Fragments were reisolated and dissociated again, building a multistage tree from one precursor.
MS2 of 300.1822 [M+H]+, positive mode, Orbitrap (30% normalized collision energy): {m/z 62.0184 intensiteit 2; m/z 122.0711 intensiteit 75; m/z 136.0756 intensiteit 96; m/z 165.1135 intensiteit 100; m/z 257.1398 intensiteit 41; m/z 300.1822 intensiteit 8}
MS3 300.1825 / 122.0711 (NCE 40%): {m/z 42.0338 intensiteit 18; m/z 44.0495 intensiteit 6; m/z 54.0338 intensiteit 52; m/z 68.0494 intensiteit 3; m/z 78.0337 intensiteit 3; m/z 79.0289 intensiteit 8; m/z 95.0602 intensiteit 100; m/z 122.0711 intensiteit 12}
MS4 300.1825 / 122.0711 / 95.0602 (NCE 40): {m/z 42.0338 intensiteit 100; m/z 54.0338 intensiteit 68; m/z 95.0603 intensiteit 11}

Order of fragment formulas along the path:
C16H22N5O+, minus C10H14N2O gives C6H8N3+, minus CHN gives C5H7N2+
Q: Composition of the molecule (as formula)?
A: C16H21N5O
Q: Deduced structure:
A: Cc1cc(C)c(CNc2ncnc3c2CN(C)CC3)c(=O)[nH]1
